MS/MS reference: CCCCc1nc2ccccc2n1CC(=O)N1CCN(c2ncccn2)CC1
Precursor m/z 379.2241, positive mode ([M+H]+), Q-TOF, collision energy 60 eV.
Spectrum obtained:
96.056 34 C4H6N3+
108.056 36 C5H6N3+
122.072 59 C6H8N3+
131.061 75 C8H7N2+
132.068 75 C8H8N2+
136.087 28 C7H10N3+
145.076 60 C9H9N2+
148.087 100 C8H10N3+
159.092 27 C10H11N2+
173.107 38 C11H13N2+
187.124 36 C12H15N2+
